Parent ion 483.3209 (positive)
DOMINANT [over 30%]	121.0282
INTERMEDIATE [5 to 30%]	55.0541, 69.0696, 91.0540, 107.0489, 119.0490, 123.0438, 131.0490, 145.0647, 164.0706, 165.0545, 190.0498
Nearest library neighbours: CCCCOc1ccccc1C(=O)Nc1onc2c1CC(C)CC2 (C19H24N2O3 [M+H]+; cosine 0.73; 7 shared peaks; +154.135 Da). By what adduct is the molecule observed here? [M]+. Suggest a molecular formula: C29H43N2O4+. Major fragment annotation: 121.0282 C7H5O2+, 119.0490 C8H7O+, 107.0489 C7H7O+, 69.0696 C5H9+, 55.0541 C4H7+. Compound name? Otilonium. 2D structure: CCCCCCCCOc1ccccc1C(=O)Nc1ccc(C(=O)OCC[N+](C)(CC)CC)cc1. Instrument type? Orbitrap ID-X. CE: NCE 60%.
